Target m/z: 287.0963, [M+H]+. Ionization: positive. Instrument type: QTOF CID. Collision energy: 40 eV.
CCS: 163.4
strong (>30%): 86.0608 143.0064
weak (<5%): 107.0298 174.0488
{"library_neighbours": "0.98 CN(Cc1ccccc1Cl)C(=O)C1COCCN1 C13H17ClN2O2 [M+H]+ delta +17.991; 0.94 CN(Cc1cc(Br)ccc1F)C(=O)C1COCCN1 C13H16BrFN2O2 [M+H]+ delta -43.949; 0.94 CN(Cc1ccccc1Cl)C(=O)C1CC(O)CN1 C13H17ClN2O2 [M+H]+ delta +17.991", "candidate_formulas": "C13H16ClFN2O2 (+2.1 ppm), C12H16FN2O3P (+2.7 ppm), C11H21ClFO3P (-3.7 ppm); 38 CHNOPSFCl formulas within 10 ppm", "formula": "C13H16ClFN2O2", "rdbe": "6", "groups": "amide, secondary amine, benzene ring, morpholine, aryl fluoride, aryl chloride", "smiles": "CN(Cc1ccc(F)cc1Cl)C(=O)C1COCCN1"}
